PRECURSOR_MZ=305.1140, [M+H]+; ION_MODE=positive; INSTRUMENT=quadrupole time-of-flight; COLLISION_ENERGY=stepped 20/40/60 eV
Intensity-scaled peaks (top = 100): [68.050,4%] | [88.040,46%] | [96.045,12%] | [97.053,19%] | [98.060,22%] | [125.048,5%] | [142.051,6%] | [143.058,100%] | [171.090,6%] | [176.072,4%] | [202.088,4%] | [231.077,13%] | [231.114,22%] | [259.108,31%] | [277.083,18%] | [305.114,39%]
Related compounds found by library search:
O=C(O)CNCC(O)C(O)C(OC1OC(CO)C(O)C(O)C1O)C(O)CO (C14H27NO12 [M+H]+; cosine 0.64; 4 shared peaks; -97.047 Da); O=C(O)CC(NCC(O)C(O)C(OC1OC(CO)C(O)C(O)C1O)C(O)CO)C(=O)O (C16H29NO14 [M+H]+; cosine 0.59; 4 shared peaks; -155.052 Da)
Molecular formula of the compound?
C15H16N2O5
Contained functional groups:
carboxylic acid, lactam, nitrile, benzene ring
Canonical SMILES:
O(c1ccc(C#N)cc1OCC)C1CCN(CC(=O)O)C1=O
